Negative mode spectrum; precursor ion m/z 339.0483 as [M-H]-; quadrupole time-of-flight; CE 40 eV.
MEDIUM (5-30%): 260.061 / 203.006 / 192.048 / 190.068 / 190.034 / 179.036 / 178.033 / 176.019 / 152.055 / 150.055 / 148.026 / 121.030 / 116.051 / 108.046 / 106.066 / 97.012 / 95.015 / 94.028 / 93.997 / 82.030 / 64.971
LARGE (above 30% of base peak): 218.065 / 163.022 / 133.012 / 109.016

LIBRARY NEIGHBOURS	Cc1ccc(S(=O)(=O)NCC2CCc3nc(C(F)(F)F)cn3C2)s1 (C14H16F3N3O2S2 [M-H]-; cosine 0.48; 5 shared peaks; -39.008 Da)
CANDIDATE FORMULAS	C14H16N2O4S2 (+1.3 ppm), C8H14Cl2N8O3 (-3.0 ppm), C22H9FO3 (+5.9 ppm), C14H19ClF2OS2 (+6.4 ppm), C10H18ClN4O3PS (+8.8 ppm); 119 CHNOPSFCl formulas within 10 ppm
FORMULA	C14H16N2O4S2
FRAGMENTS	218.065 C12H12NOS-; 190.034 C10H8NOS-; 133.012 C8H5S-; 95.015 C5H3O2-; 64.971 HO2S-
GROUPS	amide; sulfonamide; furan; thiophene
SMILES	CNS(=O)(=O)c1cc(C(=O)N(Cc2ccsc2)C2CC2)co1
NAME	N-cyclopropyl-5-(methylsulfamoyl)-N-[(thiophen-3-yl)methyl]furan-3-carboxamide
